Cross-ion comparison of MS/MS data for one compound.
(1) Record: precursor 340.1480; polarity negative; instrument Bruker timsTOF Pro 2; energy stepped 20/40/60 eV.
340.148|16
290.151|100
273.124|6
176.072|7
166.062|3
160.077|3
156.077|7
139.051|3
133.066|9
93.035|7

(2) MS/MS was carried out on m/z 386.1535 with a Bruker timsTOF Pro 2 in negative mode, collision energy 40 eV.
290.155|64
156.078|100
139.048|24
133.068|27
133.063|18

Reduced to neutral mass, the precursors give 341.1553 from 340.1480 as [M-H]-, 341.1553 from 386.1535 as [M+HCOO]-.
Give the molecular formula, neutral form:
C16H21F2N3O3
MS2 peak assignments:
from the [M-H]- precursor, 290.151 C15H20N3O3-, 176.072 C10H10NO2-, 156.077 C6H10N3O2-, 133.066 C9H9O-, 93.035 C6H5O-
Any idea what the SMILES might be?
CCC(NC(=O)N1CCN(C)C(=O)C1)c1ccccc1OC(F)F
State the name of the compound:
N-{1-[2-(difluoromethoxy)phenyl]propyl}-4-methyl-3-oxopiperazine-1-carboxamide
